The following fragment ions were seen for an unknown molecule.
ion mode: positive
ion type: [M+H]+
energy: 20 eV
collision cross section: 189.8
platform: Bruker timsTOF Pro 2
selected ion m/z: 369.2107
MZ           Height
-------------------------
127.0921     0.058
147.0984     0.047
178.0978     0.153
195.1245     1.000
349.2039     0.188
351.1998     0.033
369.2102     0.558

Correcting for [M+H]+, the parent compound comes out at 369.2107 - 1.0073 = 368.2034 Da.
10 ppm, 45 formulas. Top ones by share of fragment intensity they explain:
C13H24N10O3 +0.4 ppm, 78%
C18H26F2N4O2 +2.8 ppm, 100%
C18H29FN4OS -3.2 ppm, 82%
C13H27ClF2N8 +5.2 ppm, 87%
C21H25FN4O +5.9 ppm, 82%
m/z 351.1998 -> C18H25F2N4O+ (from C18H26F2N4O2); no match within C13H27ClF2N8.
Fragment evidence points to C18H26F2N4O2; deviation +2.8 ppm, 7 rings plus double bonds.
Annotated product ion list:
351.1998 C18H25F2N4O+, loss of water (H2O)
349.2039 C18H26FN4O2+, loss of hydrogen fluoride (FH)
195.1245 C9H15N4O+, loss of C9H12F2O
178.0978 C9H12N3O+, loss of C9H15F2NO
147.0984 C8H13F2+, loss of C10H14N4O2
127.0921 C8H12F+, loss of C10H15FN4O2
Fragment-to-structure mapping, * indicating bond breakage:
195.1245 *NC1CC(C)N(c2cnn(C)c2)C1=O
178.0978 *C1CC(C)N(c2cnn(C)c2)C1=O
147.0984 *C1CC(F)(F)CCC1(C)C
Final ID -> C1CC(C)(C)C(C(=O)NC2CC(C)N(c3cnn(C)c3)C2=O)CC1(F)F | C18H26F2N4O2
